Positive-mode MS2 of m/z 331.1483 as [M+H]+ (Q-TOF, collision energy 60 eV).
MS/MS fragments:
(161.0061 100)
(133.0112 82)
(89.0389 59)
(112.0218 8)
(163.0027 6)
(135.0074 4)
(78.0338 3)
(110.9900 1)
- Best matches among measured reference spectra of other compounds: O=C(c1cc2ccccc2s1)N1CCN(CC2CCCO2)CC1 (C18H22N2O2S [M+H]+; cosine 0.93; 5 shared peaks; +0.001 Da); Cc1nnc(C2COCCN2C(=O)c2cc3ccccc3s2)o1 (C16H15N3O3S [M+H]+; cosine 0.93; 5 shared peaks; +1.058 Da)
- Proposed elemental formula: C18H22N2O2S
- Translate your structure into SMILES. O=C(c1cc2ccccc2s1)N1CCN(C2CCCC2O)CC1
